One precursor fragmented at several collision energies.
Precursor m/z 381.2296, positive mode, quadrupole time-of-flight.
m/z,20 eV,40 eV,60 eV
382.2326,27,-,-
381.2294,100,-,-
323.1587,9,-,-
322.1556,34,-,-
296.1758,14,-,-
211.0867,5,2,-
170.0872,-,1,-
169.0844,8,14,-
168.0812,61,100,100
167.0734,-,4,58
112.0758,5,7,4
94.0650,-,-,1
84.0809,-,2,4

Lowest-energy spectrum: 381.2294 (C22H29N4O2+) on top. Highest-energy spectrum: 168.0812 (C12H10N+) on top.
{"adduct": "[M+H]+", "fragments": "322.1556 C19H20N3O2+, 296.1758 C18H22N3O+, 168.0812 C12H10N+, 167.0734 C12H9N+", "formula": "C22H28N4O2", "name": "N4-[phenyl(pyridin-2-yl)methyl]-N1-(propan-2-yl)piperidine-1,4-dicarboxamide", "smiles": "CC(C)NC(=O)N1CCC(C(=O)NC(c2ccccc2)c2ccccn2)CC1"}
